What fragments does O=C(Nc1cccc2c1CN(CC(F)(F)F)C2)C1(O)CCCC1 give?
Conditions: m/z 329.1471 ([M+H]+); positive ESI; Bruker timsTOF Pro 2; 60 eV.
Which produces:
abundant (> 30 %) | 67.055	83.011	91.055	95.050	106.066	110.022	120.082	130.066	131.064	132.045	132.069	145.078	156.081	199.061	214.072	215.080
CCS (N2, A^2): 176.2
